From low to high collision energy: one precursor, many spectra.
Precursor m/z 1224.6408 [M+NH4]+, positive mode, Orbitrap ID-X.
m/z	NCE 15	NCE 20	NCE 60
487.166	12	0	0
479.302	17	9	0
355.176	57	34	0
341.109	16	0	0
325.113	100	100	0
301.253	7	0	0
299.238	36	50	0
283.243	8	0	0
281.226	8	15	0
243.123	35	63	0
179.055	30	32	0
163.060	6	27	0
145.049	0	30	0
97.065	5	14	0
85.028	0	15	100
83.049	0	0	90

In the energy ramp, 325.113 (C12H21O10+) starts as the base peak and 85.028 (C4H5O2+) ends as it.
FRAGMENTS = 487.166 C18H31O15+, 479.302 C27H43O7+, 355.176 C18H27O7+, 341.109 C12H21O11+, 325.113 C12H21O10+, 243.123 C12H19O5+, 179.055 C6H11O6+, 163.060 C6H11O5+
FORMULA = C58H94O26
CLASS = Steroidal glycosides
NP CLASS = Terpenoids > Steroids
SMILES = CC=C(C)C(=O)OC1C(C)OC(OC2C(C)OC(OC3CCC4(C)C(=CCC5C4CCC4(C)C(C(C)OC6OC(COC7OC(COC8OC(CO)C(O)C(O)C8O)C(O)C(O)C7O)C(O)C(O)C6O)CCC54O)C3)CC2OC)C(O)C1OC
NAME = Hoodigoside L
